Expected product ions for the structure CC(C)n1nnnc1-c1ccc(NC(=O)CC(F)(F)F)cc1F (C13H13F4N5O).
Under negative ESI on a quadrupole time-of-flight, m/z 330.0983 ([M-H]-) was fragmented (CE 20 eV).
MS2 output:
Big peaks (above 30% of base peak): 259.0372; 330.0986 [C13H12F4N5O-]
Mid-size peaks (5-30%): 176.0268; 218.0735; 246.0795 [C11H9FN5O-]
Small peaks (below 5%): 245.0341; 266.0855; 302.0916; 310.0916 [C13H11F3N5O-]
Ion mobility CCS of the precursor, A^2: 172.7
